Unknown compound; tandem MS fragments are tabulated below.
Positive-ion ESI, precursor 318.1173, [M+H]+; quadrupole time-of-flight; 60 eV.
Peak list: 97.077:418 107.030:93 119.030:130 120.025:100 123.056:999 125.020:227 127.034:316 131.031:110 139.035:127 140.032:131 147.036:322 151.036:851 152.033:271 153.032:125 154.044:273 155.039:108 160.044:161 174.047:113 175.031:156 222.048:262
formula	C15H13F2N5O
smiles	Cc1cc(C(=O)Nc2cc(-c3c(F)cccc3F)[nH]n2)n(C)n1
